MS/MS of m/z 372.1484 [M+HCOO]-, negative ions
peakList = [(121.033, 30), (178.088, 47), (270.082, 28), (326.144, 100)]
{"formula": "C16H25NO4S", "fragments": "326.144 C16H24NO4S-; 270.082 C12H16NO4S-; 178.088 C10H12NO2-; 121.033 C4H9O2S-", "groups": "amide; sulfone; benzene ring", "smiles": "Cc1cccc(C)c1OCC(=O)NCCS(=O)(=O)C(C)(C)C", "instrument": "Bruker timsTOF Pro 2", "collision_energy": "20 eV", "ccs": "190.5"}
